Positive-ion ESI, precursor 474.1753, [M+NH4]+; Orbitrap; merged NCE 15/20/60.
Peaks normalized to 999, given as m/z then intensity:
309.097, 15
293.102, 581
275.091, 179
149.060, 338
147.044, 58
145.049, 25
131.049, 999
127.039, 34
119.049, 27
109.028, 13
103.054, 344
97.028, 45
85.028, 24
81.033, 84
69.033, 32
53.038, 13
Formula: C24H24O9
Fragments: 293.102 C15H17O6+, 275.091 C15H15O5+, 149.060 C9H9O2+, 147.044 C9H7O2+, 131.049 C9H7O+, 103.054 C8H7+, 97.028 C5H5O2+, 81.033 C5H5O+
Diagnostic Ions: 147.044 = coumaroyl acylium
Class: Cinnamic acid esters
Smiles: O=C(C=Cc1ccc(O)cc1)OCC1OC(OC(=O)C=Cc2ccccc2)C(O)C(O)C1O
